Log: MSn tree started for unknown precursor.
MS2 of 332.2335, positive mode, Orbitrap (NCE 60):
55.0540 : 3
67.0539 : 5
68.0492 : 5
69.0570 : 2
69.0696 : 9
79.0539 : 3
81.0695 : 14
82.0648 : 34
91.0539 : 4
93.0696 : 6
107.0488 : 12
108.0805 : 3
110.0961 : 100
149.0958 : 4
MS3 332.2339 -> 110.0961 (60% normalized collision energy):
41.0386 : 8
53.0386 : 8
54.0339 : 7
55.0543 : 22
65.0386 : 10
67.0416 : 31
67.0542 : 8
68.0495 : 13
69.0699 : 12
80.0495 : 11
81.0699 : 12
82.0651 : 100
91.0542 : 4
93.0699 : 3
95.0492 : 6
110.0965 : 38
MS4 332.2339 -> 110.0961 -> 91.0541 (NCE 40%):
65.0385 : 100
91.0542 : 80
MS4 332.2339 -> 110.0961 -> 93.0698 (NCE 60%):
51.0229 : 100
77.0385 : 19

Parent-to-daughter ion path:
C19H30N3O2+ -(C12H18N2O2)-> C7H12N+ -(H5N)-> C7H7+
C19H30N3O2+ -(C12H18N2O2)-> C7H12N+ -(H3N)-> C7H9+
1. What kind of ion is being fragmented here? [M+H]+
2. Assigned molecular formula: C19H29N3O2
3. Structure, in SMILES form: CC(C)Oc1cccc(CNC(=O)CNC2CCNC23CCC3)c1
